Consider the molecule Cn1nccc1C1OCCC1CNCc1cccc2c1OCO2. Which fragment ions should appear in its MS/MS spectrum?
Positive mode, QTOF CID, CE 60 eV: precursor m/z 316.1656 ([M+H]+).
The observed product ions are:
77.0391: 81, 79.0548: 28, 94.0654: 6, 105.0343: 31, 121.0771: 8
122.0847: 10, 123.0922: 7, 135.0450: 100
